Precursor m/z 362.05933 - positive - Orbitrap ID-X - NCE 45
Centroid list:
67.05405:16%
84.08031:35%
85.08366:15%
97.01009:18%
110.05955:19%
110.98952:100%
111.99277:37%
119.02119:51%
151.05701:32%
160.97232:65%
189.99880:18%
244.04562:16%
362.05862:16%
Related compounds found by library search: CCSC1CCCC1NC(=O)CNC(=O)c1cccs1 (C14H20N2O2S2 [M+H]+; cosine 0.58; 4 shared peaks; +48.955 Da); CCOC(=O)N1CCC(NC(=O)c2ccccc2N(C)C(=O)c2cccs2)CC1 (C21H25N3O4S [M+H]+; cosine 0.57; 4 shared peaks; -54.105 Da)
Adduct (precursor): [M+Na]+
What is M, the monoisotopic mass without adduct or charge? 339.0711
Formula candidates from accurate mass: C12H19FNO5PS (-1.3 ppm), C14H17N3O3S2 (-3.0 ppm), C8H16F3N3O6S (-3.2 ppm), C12H17ClF2N3O2P (-4.1 ppm), C13H16ClF2NO5 (+4.7 ppm); 45 CHNOPSFCl formulas within 5 ppm
Neutral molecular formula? C14H17N3O3S2
Which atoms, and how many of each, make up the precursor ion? C14H17N3NaO3S2+
What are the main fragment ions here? 189.99880 C6H8NO2S2+; 160.97232 C5H5O2S2+; 119.02119 C4H4N2NaO+; 97.01009 C5H5S+; 84.08031 C5H10N+
Substructure-indicative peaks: 84.08031 = tetrahydropyridinium (piperidine type)
Top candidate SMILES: Cc1ccc(S(=O)(=O)N2CCCC(Oc3ncccn3)C2)s1
